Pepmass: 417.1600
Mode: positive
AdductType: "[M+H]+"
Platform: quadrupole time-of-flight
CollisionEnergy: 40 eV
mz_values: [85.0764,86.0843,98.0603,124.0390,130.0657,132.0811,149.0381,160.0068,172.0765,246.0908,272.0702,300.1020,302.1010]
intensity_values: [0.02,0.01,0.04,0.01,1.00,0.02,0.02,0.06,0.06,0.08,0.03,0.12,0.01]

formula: C20H24N4O4S
smiles: Cc1noc(C)c1S(=O)(=O)N1CCN(C(=O)CCn2ccc3ccccc32)CC1
